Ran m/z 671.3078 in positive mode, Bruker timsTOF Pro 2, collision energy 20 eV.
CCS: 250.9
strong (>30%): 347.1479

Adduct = [2M+Na]+
Formula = C18H20N4O2
Fragments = 347.1479 C18H20N4NaO2+
